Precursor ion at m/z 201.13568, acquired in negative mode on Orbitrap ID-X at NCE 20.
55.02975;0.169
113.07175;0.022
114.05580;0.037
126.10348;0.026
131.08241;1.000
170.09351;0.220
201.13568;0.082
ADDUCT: [M-H]-
CANDIDATE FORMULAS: C8H18N4O2 (-0.1 ppm)
FORMULA: C8H18N4O2
FRAGMENTS: 170.09351 C7H12N3O2-, 131.08241 C5H11N2O2-, 114.05580 C5H8NO2-, 55.02975 C2H3N2-
GROUPS: carboxylic acid; primary amine; guanidine
SMILES: CN=C(NC)NCCCC(N)C(=O)O
NAME: Symmetric dimethylarginine
